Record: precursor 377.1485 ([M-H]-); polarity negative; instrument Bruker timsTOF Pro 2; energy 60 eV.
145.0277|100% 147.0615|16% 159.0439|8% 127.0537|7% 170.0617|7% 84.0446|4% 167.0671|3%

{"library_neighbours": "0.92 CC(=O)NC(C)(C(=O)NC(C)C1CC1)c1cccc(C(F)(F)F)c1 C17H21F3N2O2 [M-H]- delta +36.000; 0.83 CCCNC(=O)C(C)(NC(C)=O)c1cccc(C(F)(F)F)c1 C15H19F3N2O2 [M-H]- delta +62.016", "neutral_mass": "378.1555", "formula": "C20H21F3N2O2", "fragments": "159.0439 C10H7O2-; 145.0277 C7H4F3-; 84.0446 C4H6NO-", "smiles": "CC(=O)NC(CC(=O)NC(C)c1cccc(C(F)(F)F)c1)c1ccccc1"}
